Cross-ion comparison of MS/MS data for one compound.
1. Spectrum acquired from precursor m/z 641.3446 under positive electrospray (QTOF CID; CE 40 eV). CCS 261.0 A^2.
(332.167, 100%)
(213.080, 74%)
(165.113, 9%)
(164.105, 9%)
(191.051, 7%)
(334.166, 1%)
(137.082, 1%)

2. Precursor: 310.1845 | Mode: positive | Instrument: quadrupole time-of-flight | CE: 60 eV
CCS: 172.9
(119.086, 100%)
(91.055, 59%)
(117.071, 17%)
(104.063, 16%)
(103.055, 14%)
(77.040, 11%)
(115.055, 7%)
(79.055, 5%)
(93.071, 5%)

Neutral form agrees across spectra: 309.1777 from 641.3446 as [2M+Na]+, 309.1772 from 310.1845 as [M+H]+.
Formula	C17H27NO2S
Fragments	from the [2M+Na]+ precursor, 332.167 C17H27NNaO2S+, 213.080 C8H16NNaO2S+, 191.051 C9H12NaOS+, 164.105 C8H15NNaO+
Smiles	CC(C)(CC)NC(=O)C(C)S(=O)Cc1cc(C)ccc1C
